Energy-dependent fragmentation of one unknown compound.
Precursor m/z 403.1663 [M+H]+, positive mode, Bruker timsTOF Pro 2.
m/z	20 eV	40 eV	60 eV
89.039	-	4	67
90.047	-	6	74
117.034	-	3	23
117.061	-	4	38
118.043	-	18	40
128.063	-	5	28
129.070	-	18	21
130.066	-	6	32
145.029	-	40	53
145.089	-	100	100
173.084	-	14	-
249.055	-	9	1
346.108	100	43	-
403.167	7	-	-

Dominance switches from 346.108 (C21H16NO4+) to 145.089 (C10H11N+) across the collision energy range.
{"formula": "C24H22N2O4", "smiles": "O=C(NC1CC1)c1ccc(CN(C(=O)c2cc3ccccc3c(=O)o2)C2CC2)cc1"}
